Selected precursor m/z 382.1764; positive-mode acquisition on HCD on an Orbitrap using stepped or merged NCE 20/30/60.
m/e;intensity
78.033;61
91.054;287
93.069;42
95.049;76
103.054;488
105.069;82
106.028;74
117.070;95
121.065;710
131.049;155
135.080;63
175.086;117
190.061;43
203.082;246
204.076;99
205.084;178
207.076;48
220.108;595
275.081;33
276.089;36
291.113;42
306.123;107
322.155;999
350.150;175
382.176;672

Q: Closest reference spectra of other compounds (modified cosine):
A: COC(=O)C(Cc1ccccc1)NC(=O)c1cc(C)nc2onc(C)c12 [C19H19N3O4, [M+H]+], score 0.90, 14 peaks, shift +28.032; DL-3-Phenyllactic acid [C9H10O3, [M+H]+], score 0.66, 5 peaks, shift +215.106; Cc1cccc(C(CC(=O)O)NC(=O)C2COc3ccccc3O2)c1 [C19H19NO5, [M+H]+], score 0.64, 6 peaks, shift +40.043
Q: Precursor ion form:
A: [M+H]+
Q: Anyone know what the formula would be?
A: C21H23N3O4
Q: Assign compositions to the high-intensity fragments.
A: 322.155 C19H20N3O2+, 220.108 C11H14N3O2+, 121.065 C8H9O+, 103.054 C8H7+, 91.054 C7H7+
Q: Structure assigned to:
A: EiM08-20111
Q: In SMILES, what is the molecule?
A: COC(=O)C(Cc1ccccc1)NC(=O)c1cc(C(C)C)nc2onc(C)c12
